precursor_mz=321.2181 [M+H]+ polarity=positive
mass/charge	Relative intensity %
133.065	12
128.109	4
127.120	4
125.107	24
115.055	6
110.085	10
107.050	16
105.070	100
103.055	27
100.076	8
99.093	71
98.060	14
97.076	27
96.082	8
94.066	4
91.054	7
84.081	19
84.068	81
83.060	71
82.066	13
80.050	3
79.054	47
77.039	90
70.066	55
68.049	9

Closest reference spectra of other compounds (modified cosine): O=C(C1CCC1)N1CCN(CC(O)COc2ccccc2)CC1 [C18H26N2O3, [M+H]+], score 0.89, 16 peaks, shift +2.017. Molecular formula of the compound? C18H28N2O3. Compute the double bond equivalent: 6. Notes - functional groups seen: amide, alcohol, tertiary amine, benzene ring, piperazine. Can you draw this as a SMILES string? CC(C)(C)C(=O)N1CCN(CC(O)COc2ccccc2)CC1. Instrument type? Bruker timsTOF Pro 2. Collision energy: 60 eV. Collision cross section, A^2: 183.6.
